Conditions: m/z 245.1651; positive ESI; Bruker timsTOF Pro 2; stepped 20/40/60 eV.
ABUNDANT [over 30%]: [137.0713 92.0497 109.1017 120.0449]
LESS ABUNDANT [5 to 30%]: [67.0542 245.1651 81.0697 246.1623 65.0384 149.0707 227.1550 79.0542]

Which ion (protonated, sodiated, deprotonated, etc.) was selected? [M+H-H2O]+. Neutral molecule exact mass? 262.1681. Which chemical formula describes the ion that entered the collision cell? C15H21N2O+. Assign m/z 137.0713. C7H9N2O+. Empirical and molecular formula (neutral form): C15H22N2O2. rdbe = 6. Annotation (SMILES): Cc1cccc(C(=O)NCC2(O)CCCCCC2)n1. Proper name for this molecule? N-[(1-hydroxycycloheptyl)methyl]-6-methylpyridine-2-carboxamide.
